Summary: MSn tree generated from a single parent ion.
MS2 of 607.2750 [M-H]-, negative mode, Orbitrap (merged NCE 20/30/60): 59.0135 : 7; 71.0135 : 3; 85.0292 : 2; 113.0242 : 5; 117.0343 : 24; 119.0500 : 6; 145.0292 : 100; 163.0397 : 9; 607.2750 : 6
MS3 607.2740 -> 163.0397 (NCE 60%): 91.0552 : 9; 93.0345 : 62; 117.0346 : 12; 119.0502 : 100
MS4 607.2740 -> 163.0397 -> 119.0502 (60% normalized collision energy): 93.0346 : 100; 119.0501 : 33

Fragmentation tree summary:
C31H43O12- -(C22H36O9)-> C9H7O3- -(CO2)-> C8H7O-
FORMULA	C31H44O12
CLASS	Lipids and lipid-like molecules > Prenol lipids > Terpene glycosides
SMILES	CC(C)=CCCC(C)=CCOC1OC(CO)C(OC(=O)C=Cc2ccc(O)cc2)C(OC2OC(C)C(O)C(O)C2O)C1O
NAME	ligurobustoside C
MAIN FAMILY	Oleaceae
